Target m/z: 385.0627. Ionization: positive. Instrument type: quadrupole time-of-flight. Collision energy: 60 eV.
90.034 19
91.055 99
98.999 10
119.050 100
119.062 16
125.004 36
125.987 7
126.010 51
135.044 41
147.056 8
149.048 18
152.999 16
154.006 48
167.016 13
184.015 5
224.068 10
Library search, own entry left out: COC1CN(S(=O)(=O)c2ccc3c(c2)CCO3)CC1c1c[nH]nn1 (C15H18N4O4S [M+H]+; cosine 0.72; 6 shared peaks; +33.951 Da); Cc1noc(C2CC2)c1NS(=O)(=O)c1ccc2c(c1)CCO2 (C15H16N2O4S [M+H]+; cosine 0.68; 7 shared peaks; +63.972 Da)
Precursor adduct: [M+NH4]+
Possible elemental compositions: C17H10ClN5OS (-1.6 ppm), C16H14ClNO5S (+2.1 ppm), C17H4F3N5O2 (-7.7 ppm), C16H11ClFNO6 (+8.1 ppm); 148 CHNOPSFCl formulas within 10 ppm
Chemical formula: C16H14ClNO5S
Any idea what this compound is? methyl 2-chloro-5-(2,3-dihydro-1-benzofuran-5-sulfonamido)benzoate
Structure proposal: COC(=O)c1cc(NS(=O)(=O)c2ccc3c(c2)CCO3)ccc1Cl
